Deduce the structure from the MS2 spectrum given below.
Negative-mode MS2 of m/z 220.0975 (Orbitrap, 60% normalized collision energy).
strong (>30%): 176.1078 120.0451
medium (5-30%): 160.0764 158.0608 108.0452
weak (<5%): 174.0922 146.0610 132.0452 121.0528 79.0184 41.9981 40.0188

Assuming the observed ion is [M-H]-, M is 220.0975 + 1.0073 = 221.1048 Da.
Tolerance 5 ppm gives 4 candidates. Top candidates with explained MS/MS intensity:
C12H15NO3 -1.9 ppm, 100%
C7H16ClN5O +2.0 ppm, 8%
C6H16N5O2P +2.8 ppm, 20%
Fragment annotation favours C12H15NO3, with a -1.9 ppm error and RDBE of 6.
Taking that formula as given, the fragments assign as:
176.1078 C11H14NO-, loss of carbon dioxide (CO2)
174.0922 C11H12NO-, loss of formic acid (or H2O + CO) (CH2O2)
160.0764 C10H10NO-, loss of C2H4O2
158.0608 C10H8NO-, loss of C2H6O2
120.0451 C7H6NO-, loss of C5H8O2
108.0452 C6H6NO-, loss of C6H8O2
41.9981 CNO-, loss of C11H14O2; cyanate
Substructures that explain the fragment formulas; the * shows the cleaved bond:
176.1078 *c1cc2c([nH]c1=O)CCC(C)(C)C2
174.0922 *c1cc2c([nH]c1=O)CCC(C)(C)C2
The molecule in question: 6,6-dimethyl-2-oxo-1,2,5,6,7,8-hexahydroquinoline-3-carboxylic acid (C12H15NO3), SMILES CC1(C)CCc2[nH]c(=O)c(C(=O)O)cc2C1.
